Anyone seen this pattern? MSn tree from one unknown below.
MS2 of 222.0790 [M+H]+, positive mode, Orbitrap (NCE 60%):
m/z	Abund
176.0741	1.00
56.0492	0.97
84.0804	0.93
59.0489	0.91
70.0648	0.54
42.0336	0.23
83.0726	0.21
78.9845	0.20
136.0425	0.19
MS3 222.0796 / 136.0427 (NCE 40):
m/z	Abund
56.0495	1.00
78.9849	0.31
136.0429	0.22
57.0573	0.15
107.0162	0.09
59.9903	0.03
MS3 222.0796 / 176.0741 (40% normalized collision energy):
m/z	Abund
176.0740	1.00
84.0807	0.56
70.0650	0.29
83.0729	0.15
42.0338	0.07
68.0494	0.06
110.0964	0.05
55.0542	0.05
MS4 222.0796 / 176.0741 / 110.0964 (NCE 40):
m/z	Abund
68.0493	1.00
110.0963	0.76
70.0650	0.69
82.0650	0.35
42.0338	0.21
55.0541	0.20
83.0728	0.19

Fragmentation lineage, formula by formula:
C8H16NO4S+, minus C4H6O2 gives C4H10NO2S+
C8H16NO4S+, minus CH2O2 gives C7H14NO2S+, minus H2O2S gives C7H12N+
{"formula": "C8H15NO4S", "smiles": "CC(C)(C(=O)O)N1CCS(=O)(=O)CC1"}
